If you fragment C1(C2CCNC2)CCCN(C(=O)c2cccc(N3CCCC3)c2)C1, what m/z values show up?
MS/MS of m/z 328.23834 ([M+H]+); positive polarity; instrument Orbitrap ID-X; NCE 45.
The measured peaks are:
# dominant
174.09131
# intermediate
146.09641,164.10702
